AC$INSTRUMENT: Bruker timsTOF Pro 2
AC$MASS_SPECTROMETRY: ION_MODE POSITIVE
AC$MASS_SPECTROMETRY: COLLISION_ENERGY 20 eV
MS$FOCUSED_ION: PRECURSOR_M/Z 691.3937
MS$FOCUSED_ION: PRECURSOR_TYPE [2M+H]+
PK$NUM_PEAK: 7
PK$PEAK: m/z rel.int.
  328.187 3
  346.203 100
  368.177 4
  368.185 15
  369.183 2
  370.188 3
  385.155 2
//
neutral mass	345.1940
formula	C20H27NO4
fragments	346.203 C20H28NO4+
smiles	COc1ccc2c(c1)N(C(=O)CC1(C(=O)O)CCCCC1)CCCC2
